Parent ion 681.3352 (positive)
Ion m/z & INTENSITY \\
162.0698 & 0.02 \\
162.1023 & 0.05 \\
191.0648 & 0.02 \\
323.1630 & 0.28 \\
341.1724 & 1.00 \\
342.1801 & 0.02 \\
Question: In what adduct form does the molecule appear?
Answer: [2M+H]+
Question: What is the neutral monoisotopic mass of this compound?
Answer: 340.1648
Question: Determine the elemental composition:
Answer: C17H20N6O2
Question: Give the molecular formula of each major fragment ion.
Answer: 341.1724 C17H21N6O2+, 162.1023 C9H12N3+
Question: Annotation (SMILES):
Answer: Cn1cnnc1C1CC(O)C(CNC(=O)c2cn3ccccc3n2)C1
Question: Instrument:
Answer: Bruker timsTOF Pro 2
Question: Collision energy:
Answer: 40 eV
Question: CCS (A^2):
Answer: 246.6
